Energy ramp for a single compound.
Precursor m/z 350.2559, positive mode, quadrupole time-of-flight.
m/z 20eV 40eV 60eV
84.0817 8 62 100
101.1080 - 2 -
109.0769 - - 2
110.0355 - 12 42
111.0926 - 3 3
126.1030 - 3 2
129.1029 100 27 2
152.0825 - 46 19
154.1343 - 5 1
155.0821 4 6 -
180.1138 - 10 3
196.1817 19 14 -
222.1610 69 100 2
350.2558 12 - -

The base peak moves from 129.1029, C6H13N2O+, at the lowest energy to 84.0817, C5H10N+, at the highest.
Ion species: [M+H]+. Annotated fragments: 222.1610 C12H20N3O+, 196.1817 C11H22N3+, 180.1138 C9H14N3O+, 152.0825 C7H10N3O+, 129.1029 C6H13N2O+, 110.0355 C4H4N3O+, 84.0817 C5H10N+. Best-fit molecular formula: C18H31N5O2. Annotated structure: CC(C)CCn1ncc(NC(=O)NC2CCCCNC2=O)c1C(C)C.
